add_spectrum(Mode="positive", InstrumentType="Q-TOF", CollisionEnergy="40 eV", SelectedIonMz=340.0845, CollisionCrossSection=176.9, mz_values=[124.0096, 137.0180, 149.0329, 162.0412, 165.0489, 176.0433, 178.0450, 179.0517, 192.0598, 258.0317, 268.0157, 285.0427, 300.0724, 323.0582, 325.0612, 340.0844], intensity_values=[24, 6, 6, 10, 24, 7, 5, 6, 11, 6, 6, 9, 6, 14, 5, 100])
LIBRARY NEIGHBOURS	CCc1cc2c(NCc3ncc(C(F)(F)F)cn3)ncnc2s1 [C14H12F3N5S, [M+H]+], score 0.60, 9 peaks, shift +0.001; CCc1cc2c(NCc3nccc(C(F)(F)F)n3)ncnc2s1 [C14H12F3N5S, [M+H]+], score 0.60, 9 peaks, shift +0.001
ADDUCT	[M+H]+
NEUTRAL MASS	339.0766
FORMULA	C14H12F3N5S
FRAGMENTS	323.0582 C14H10F3N4S+, 192.0598 C9H10N3S+, 176.0433 C6H5F3N3+, 165.0489 C8H9N2S+, 162.0412 C6H5F3N2+
NEUTRAL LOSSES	H3N (ammonia) to 323.0582
SMILES	CCc1nc(NCc2ncc(C(F)(F)F)cn2)c2ccsc2n1
